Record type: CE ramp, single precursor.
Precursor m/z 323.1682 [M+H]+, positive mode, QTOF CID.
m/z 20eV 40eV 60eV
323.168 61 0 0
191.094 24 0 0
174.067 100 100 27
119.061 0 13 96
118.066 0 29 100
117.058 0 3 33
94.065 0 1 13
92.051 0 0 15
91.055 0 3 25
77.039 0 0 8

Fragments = 191.094 C9H11N4O+; 174.067 C9H8N3O+; 94.065 C6H8N+; 91.055 C7H7+
Formula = C16H20F2N4O
Smiles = Cn1ccc(-c2cc(C(=O)NC3CCC(C(F)F)CC3)n[nH]2)c1
